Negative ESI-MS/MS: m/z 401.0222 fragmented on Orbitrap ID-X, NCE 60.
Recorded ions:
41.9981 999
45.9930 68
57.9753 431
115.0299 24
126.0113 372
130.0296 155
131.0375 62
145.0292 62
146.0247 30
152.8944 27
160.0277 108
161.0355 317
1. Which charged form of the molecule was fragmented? [M-H]-
2. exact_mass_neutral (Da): 402.0302
3. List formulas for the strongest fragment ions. 57.9753 CNS-, 45.9930 NO2-, 41.9981 CNO-
4. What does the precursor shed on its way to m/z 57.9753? C15H10ClN5O3
5. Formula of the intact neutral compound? C16H11ClN6O3S
6. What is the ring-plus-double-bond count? 14
7. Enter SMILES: NC(=S)n1[nH]c(-c2ccc([N+](=O)[O-])cc2)c(N=Nc2cccc(Cl)c2)c1=O
